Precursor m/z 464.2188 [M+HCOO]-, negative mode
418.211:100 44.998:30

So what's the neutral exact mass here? 419.2209. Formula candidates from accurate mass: C17H30F5N3O3 (-0.3 ppm), C25H29N3O3 (-0.7 ppm), C22H33ClF3NO (+0.8 ppm), C15H35FN3O7P (+2.2 ppm), C12H28F3N9O4 (-2.5 ppm); 39 CHNOPSFCl formulas within 5 ppm. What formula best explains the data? C25H29N3O3. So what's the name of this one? EiM08-27871. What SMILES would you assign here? COc1ccc2[nH]cc(CCNC(=O)C(CC(C)C)N3Cc4ccccc4C3=O)c2c1. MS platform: Orbitrap ID-X. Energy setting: merged NCE 15/20/60.
